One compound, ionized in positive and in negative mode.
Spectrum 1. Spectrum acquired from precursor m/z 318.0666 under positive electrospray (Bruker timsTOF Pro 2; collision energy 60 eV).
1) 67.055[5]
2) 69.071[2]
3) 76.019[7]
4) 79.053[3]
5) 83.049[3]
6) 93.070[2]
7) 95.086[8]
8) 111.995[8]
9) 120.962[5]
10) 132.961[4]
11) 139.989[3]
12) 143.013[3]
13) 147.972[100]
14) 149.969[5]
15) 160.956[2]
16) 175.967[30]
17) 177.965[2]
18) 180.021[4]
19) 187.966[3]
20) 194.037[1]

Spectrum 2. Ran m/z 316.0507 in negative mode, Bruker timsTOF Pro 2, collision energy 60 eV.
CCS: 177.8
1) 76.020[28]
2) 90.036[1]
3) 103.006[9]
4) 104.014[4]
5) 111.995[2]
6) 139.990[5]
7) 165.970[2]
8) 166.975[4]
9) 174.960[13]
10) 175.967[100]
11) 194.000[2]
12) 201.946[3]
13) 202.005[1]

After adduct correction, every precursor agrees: 317.0593 from 318.0666 as [M+H]+, 317.0580 from 316.0507 as [M-H]-.
Formula	C14H17Cl2NO3
Fragments	from the [M-H]- precursor, 175.967 C6H4Cl2NO-, 174.960 C6H3Cl2NO-, 139.990 C6H3ClNO-, 103.006 C6HNO-, 76.020 C5H2N-
Smiles	CC1CC(C(=O)Nc2cc(Cl)cc(Cl)c2O)CC(C)O1
